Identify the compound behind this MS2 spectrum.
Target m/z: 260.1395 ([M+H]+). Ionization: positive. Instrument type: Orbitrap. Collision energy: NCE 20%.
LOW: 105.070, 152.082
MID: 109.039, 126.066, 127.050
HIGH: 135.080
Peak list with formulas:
152.082 C7H10N3O+; 135.080 C9H11O+; 126.066 C5H8N3O+; 109.039 C5H5N2O+
Elemental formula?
C14H17N3O2
Which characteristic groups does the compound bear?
amide, methoxy, benzene ring, pyrazole
SMILES:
COc1ccc(C(C)NC(=O)c2ccn(C)n2)cc1
